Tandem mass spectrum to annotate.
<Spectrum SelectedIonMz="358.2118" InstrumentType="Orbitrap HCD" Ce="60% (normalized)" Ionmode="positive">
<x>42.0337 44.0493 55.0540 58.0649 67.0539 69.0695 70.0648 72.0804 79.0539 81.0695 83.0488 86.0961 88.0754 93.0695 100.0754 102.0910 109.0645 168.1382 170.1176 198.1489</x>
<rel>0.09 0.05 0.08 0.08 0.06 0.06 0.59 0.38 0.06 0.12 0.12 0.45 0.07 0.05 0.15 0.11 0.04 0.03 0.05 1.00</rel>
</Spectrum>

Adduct [M+H]+ -> M = 358.2118 - 1.0073 = 357.2045 Da
Within 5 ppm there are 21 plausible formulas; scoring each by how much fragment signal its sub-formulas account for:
C14H28N7O2P +0.9 ppm, 100%
C15H27F4N3O2 +1.6 ppm, 96%
C20H27N3O3 -2.0 ppm, 100%
C13H24FN9O2 +2.3 ppm, 100%
C13H27N9OS -3.9 ppm, 100%
Rather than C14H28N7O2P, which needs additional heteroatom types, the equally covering C20H27N3O3 is selected (-2.0 ppm, RDBE 9).
Working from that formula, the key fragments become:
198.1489 C11H20NO2+, loss of C9H8N2O
102.0910 C5H12NO+, loss of C15H16N2O2
100.0754 C5H10NO+, loss of C15H18N2O2
86.0961 C5H12N+, loss of C15H16N2O3
83.0488 C5H7O+, loss of C15H21N3O2
81.0695 C6H9+, loss of C14H19N3O3
72.0804 C4H10N+, loss of C16H18N2O3
70.0648 C4H8N+, loss of C16H20N2O3
42.0337 C2H4N+, loss of C18H24N2O3
Match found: C20H27N3O3 / Cc1ccccc1-c1noc(C(C)N2CCOCC3(CCOCC3)C2)n1
